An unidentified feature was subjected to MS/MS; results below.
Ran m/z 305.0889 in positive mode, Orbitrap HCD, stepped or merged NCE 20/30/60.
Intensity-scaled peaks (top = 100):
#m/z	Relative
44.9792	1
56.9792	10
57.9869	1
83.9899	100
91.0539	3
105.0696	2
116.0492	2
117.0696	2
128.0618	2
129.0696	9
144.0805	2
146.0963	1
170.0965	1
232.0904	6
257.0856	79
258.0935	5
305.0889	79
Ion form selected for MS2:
[M+H]+
What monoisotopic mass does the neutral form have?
304.0816
Write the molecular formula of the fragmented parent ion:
C14H17N4S2+
Major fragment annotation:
258.0935 C13H14N4S+; 257.0856 C13H13N4S+
Deduce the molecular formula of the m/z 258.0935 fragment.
C13H14N4S+
Which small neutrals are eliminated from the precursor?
CH4S (methanethiol) to 257.0856
Are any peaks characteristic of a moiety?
91.0539 = benzyl/tropylium
Which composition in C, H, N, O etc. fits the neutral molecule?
C14H16N4S2
IHD?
9
What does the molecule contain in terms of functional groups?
thioether; benzene ring
Identify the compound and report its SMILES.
CSCc1nnc2sc(CCCc3ccccc3)nn12
